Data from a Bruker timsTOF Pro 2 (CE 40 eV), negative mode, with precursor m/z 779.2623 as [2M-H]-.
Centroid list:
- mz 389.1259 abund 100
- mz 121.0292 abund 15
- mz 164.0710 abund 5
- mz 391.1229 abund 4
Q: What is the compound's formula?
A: C20H23ClN2O4
Q: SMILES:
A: CCOc1ccc(Cl)cc1CCNC(=O)N1CCOc2cc(O)ccc2C1
